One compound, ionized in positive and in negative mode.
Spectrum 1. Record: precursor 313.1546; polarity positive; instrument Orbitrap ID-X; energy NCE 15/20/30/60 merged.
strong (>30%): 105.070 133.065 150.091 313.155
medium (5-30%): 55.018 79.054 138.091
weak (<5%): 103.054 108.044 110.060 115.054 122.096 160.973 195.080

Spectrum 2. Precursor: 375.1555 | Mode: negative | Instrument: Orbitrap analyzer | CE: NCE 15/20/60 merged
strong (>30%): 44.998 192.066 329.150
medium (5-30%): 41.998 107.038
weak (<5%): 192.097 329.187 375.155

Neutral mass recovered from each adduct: 330.1579 from 313.1546 as [M+H-H2O]+; 330.1573 from 375.1555 as [M+HCOO]-.
Formula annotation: C18H22N2O4
Top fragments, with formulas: from the [M+HCOO]- precursor, 329.150 C18H21N2O4-; 192.066 C10H10NO3-; 107.038 C6H5NO-; 41.998 CNO-
Structure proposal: CCOc1ccc(NC(=O)NCC2(O)CCCc3occc32)cc1
